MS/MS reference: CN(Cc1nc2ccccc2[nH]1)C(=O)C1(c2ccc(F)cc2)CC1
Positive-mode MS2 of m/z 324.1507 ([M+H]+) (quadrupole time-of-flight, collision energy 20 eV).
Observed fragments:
m/z	intensity
324.1514	100
131.0615	63
135.0616	51
163.0565	11
194.0988	2
